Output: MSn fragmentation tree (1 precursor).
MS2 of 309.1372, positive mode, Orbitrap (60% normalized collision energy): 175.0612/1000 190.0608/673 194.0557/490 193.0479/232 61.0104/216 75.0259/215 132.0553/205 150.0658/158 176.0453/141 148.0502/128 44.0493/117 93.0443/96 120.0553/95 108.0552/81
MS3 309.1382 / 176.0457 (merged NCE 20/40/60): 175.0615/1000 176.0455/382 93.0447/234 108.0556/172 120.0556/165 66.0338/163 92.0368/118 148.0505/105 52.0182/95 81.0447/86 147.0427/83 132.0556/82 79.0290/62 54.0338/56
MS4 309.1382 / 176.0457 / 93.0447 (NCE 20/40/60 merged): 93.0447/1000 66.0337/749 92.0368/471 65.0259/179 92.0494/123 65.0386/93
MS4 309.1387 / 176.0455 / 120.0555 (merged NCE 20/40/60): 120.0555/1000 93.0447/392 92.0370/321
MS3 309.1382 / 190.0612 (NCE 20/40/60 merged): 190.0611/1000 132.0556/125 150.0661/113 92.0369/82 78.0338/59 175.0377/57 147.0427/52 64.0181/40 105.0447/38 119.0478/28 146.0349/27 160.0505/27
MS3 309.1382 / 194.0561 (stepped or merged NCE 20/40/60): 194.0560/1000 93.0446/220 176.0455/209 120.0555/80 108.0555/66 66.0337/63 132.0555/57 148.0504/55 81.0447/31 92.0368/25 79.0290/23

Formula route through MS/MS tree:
C14H21N4O2S+, minus C6H15NS gives C8H6N3O2+, minus C2O2 gives C6H6N3+
C14H21N4O2S+, minus C5H13NS gives C9H8N3O2+
Question: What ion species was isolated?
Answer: [M+H]+
Question: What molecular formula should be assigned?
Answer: C14H20N4O2S
Question: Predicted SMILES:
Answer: COc1c(C(=O)NCCSC(C)C)cnc2c1cnn2C
